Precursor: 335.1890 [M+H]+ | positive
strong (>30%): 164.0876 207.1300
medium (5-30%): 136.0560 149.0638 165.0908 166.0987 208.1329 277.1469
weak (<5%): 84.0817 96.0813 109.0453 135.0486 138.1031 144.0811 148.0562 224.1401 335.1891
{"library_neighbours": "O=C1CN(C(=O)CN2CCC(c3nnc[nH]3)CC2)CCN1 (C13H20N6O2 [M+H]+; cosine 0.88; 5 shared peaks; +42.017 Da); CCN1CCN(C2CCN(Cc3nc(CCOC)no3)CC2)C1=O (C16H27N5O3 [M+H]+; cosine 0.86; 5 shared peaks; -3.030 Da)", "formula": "C17H23FN4O2", "groups": "methoxy, tertiary amine, aniline nitrogen, benzene ring, piperidine, aryl fluoride", "smiles": "COC(C)c1noc(CN2CCC(Nc3ccc(F)cc3)CC2)n1", "instrument": "Bruker timsTOF Pro 2", "collision_energy": "20/40/60 eV combined", "ccs": "175.1"}
